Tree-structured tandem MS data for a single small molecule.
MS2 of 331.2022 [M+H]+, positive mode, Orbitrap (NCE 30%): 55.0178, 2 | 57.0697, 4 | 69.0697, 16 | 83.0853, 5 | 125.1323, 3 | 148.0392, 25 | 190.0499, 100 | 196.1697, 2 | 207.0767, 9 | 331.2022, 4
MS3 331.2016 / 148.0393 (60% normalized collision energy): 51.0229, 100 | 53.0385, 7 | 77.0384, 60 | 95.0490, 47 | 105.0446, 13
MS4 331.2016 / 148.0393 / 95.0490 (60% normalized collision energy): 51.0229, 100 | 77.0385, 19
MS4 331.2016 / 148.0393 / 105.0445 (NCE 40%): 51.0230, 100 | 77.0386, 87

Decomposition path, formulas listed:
C19H27N2O3+, minus C11H21NO gives C8H6NO2+
Q: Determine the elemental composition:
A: C19H26N2O3
Q: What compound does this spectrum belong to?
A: 3-(2-oxo-1,3-benzoxazol-3(2H)-yl)-N-(3,3,5-trimethylcyclohexyl)propanamide
Q: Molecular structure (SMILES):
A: C1C(C)CC(C)(C)CC1NC(=O)CCn1c(=O)oc2ccccc21
